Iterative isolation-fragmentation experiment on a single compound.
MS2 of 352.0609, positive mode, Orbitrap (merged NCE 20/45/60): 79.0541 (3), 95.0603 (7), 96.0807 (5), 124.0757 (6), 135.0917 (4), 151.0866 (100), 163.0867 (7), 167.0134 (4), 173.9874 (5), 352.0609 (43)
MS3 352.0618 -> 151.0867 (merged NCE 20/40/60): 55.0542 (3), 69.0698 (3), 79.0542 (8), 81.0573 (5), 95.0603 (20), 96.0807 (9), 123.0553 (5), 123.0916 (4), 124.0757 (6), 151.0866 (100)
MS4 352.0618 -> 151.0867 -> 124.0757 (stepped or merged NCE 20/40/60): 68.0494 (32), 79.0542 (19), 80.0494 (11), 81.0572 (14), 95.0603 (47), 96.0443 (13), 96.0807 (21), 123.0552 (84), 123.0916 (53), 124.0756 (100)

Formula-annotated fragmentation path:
C16H16Cl2N3O2+ -(C8H5Cl2NO)-> C8H11N2O+ -(CHN)-> C7H10NO+
{"adduct": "[M+H]+", "formula": "C16H15Cl2N3O2", "smiles": "Clc1ccc(NC(=O)Cn2cnc3c(c2=O)CCCC3)cc1Cl"}
